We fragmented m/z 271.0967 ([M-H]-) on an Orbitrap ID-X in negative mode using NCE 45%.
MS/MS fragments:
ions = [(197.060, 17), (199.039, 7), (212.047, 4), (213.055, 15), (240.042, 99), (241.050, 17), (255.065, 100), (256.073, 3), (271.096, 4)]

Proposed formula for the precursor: C16H15O4-. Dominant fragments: 255.065 C15H11O4-, 241.050 C14H9O4-, 240.042 C14H8O4-. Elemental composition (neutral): C16H16O4. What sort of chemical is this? Phenylpropanoids and polyketides / Stilbenes. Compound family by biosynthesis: Shikimates and Phenylpropanoids / Stilbenoids. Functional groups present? phenol, methoxy, benzene ring. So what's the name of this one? 3'-Hydroxypterostilbene. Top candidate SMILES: COc1cc(C=Cc2ccc(O)c(O)c2)cc(OC)c1.
